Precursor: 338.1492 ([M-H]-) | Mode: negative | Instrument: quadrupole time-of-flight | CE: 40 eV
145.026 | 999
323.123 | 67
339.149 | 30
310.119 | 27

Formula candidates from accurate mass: C12H26FN5OS2 (+0.6 ppm), C12H26N3O6P (+1.6 ppm), C17H20F3N3O (+1.9 ppm), C11H25N5O5S (-3.4 ppm), C14H29NO4S2 (+7.9 ppm); 41 CHNOPSFCl formulas within 10 ppm. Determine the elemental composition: C17H20F3N3O. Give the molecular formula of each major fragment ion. 323.123 C16H16F3N3O-; 145.026 C7H4F3-. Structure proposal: CCn1nc(C)c(C(=O)NC(C)c2ccc(C(F)(F)F)cc2)c1C. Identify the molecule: 1-ethyl-3,5-dimethyl-N-{1-[4-(trifluoromethyl)phenyl]ethyl}-1H-pyrazole-4-carboxamide.
